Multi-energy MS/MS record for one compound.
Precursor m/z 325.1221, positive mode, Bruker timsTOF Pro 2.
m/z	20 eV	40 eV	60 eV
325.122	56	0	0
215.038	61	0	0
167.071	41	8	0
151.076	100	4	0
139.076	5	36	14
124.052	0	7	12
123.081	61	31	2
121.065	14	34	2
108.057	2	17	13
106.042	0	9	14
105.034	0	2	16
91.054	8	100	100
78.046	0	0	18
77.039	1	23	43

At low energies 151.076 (C9H11O2+) dominates the spectrum; 91.054 (C7H7+) does so at high energies.
1. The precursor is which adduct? [M+H]+
2. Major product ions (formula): 215.038 C9H11O4S+; 151.076 C9H11O2+; 139.076 C8H11O2+; 123.081 C8H11O+; 121.065 C8H9O+; 108.057 C7H8O+; 106.042 C7H6O+; 105.034 C7H5O+
3. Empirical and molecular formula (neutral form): C15H20N2O4S
4. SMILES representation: COc1cc(S(=O)(=O)n2ccnc2C(C)C)c(OC)cc1C
